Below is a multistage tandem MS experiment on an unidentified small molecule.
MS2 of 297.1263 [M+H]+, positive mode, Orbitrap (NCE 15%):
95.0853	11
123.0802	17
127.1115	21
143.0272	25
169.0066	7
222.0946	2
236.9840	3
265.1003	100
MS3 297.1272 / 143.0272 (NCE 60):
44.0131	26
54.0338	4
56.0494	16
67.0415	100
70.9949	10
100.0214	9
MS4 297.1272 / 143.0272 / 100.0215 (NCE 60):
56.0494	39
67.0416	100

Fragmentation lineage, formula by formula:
C14H21N2O3S+, minus C9H14O2 gives C5H7N2OS+, minus CHNO gives C4H6NS+
{"formula": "C14H20N2O3S", "smiles": "COC1(C(=O)Nc2csc(C(N)=O)c2)CCCCCC1"}
